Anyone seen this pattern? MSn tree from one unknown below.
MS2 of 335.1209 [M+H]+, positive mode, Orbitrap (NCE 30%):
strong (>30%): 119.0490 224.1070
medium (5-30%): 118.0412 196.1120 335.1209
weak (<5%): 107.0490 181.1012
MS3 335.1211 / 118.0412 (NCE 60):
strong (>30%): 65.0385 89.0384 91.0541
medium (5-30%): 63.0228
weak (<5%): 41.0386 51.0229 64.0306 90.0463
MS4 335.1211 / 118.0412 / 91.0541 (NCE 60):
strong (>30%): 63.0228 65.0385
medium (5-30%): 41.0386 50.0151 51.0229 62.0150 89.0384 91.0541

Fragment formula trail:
C20H19N2OS+, minus C12H13N2S gives C8H6O+
1. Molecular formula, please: C20H18N2OS
2. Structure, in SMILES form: Cc1ccc(NC(=O)c2ccc(CSc3ccccn3)cc2)cc1
3. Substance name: N-(4-methylphenyl)-4-[(2-pyridinylthio)methyl]benzamide
